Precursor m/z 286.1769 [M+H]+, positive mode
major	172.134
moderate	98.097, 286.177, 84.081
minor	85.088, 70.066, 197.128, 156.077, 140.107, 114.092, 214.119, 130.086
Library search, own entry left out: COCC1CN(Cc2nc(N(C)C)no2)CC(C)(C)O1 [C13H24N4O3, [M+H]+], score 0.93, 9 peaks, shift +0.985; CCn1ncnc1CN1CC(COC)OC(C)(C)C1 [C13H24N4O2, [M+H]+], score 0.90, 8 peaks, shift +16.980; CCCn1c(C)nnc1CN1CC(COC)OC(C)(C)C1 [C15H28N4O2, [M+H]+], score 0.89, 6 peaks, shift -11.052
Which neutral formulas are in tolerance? C10H24FN3O5 (-1.3 ppm), C14H19N7 (-2.0 ppm), C13H23N3O4 (+2.7 ppm), C14H24FN3S (+7.5 ppm), C13H26ClF2NO (+8.9 ppm); 12 CHNOPSFCl formulas within 10 ppm
Based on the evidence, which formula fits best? C13H23N3O4
Precursor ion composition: C13H24N3O4+
How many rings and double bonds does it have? 4
What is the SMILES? COCc1nc(CN2CC(COC)OC(C)(C)C2)no1
Molecule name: 6-(methoxymethyl)-4-{[5-(methoxymethyl)-1,2,4-oxadiazol-3-yl]methyl}-2,2-dimethylmorpholine
MS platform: Bruker timsTOF Pro 2
Energy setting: 20/40/60 eV combined
CCS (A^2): 163.2
